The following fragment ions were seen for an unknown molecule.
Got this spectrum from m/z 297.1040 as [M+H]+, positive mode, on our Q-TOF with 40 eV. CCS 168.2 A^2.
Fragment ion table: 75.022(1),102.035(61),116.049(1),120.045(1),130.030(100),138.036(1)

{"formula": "C17H13FN2O2", "smiles": "CC1CN(C(=O)c2cccc(C#N)c2)c2ccc(F)cc2O1", "name": "3-(7-fluoro-2-methyl-3,4-dihydro-2H-1,4-benzoxazine-4-carbonyl)benzonitrile"}
